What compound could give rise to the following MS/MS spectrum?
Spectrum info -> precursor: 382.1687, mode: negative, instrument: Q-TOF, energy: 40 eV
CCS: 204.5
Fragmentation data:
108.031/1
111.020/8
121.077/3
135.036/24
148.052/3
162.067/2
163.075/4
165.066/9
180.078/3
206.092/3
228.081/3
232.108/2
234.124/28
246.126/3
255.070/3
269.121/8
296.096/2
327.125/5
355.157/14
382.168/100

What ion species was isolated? [M-H]-
Q: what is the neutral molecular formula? C20H22FN5O2
What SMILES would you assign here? C1CCN(c2cccc(F)c2C#N)CC1c1n[nH]cc1C(=O)N1CCOCC1
